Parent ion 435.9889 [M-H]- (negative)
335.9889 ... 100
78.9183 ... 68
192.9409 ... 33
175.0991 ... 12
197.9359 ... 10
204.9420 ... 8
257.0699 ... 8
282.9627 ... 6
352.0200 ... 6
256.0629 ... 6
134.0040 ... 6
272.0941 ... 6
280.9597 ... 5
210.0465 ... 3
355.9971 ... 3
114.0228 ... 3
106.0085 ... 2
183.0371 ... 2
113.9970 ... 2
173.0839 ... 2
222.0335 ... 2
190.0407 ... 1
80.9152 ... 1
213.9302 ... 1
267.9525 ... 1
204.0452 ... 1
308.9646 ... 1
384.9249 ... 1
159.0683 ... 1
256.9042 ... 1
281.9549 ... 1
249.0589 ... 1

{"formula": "C16H13BrFN5O2S", "precursor_ion": "C16H12BrFN5O2S-", "diagnostic_ions": "78.9183 = bromide", "smiles": "CC(C)c1nnc2ccc(NS(=O)(=O)c3cc(Br)c(C#N)cc3F)cn12", "instrument": "Bruker timsTOF Pro 2", "collision_energy": "60 eV", "ccs": "186.7"}
